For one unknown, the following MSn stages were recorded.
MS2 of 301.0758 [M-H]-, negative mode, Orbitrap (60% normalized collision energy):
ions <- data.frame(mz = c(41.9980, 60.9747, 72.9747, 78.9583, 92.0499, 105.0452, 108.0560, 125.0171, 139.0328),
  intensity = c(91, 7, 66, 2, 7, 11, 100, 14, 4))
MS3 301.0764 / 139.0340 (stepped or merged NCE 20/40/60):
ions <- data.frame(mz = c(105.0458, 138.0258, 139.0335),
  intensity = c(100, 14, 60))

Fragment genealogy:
C14H13N4O2S-, minus C8H6N2O2 gives C6H7N2S-
Which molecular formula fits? C14H14N4O2S. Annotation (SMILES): Cc1ccc(SCC(=O)NC(=O)Nc2ccccc2)nn1.
